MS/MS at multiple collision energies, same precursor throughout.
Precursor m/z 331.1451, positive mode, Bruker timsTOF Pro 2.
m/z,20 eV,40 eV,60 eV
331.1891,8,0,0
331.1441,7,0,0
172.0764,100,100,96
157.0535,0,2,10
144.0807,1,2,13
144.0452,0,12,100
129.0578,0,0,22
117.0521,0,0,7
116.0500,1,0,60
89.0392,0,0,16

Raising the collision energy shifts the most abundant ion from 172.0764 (C11H10NO+) to 144.0452 (C9H6NO+).
ADDUCT	[M+H-NH3]+
FRAGMENTS	172.0764 C11H10NO+, 157.0535 C10H7NO+, 144.0807 C10H10N+, 144.0452 C9H6NO+, 129.0578 C9H7N+, 116.0500 C8H6N+, 89.0392 C7H5+
FORMULA	C21H21N3O2
SMILES	N1(C(=O)c2cn(CC)c3ccccc23)Cc2ccccc2CC1C(N)=O
